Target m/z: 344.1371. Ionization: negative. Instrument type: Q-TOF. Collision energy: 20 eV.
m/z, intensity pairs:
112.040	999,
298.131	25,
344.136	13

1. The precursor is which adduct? [M+HCOO]-
2. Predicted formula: C15H17N5O2
3. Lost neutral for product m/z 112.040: C11H12N4O2
4. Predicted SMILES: CNC(=O)C1CC(=O)N(C2CN(c3cccc(C#N)n3)C2)C1
